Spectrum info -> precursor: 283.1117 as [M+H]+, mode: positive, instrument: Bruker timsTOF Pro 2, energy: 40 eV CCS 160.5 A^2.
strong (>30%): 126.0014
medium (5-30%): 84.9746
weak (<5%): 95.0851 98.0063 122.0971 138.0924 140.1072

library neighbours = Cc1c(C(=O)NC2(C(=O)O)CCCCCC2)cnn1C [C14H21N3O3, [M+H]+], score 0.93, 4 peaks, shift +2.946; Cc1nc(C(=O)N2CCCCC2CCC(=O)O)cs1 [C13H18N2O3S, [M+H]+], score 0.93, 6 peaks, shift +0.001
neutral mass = 282.1038
candidate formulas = C13H18N2O3S (+2.2 ppm), C11H20F2N2S2 (+2.9 ppm), C18H15FO2 (-4.2 ppm), C16H14F4 (+4.5 ppm), C10H16F2N2O5 (+6.0 ppm); 30 CHNOPSFCl formulas within 10 ppm
formula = C13H18N2O3S
groups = carboxylic acid; amide; piperidine
smiles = Cc1nscc1C(=O)N1CCCCC1CCC(=O)O
name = 3-[1-(3-methyl-1,2-thiazole-4-carbonyl)piperidin-2-yl]propanoic acid
